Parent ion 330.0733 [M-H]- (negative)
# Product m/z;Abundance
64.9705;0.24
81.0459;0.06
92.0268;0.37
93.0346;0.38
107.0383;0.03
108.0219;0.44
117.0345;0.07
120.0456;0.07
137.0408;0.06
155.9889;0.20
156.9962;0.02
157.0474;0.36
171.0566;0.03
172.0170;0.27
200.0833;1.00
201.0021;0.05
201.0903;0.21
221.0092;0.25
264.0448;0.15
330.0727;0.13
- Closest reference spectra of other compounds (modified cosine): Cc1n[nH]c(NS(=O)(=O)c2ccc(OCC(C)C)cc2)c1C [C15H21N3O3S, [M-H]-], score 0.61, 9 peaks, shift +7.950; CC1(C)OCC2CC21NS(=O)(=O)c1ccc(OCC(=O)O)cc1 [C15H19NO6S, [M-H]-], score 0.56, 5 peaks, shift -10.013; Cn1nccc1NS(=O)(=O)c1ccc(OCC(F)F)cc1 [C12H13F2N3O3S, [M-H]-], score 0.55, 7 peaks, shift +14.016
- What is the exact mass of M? 331.0802
- Which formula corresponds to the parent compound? C13H15F2N3O3S
- Name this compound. 4-(2,2-difluoroethoxy)-N-[(1-methyl-1H-pyrazol-5-yl)methyl]benzene-1-sulfonamide
- Output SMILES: Cn1nccc1CNS(=O)(=O)c1ccc(OCC(F)F)cc1
- Which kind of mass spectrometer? Bruker timsTOF Pro 2
- Energy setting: 40 eV
- Collision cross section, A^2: 174.2
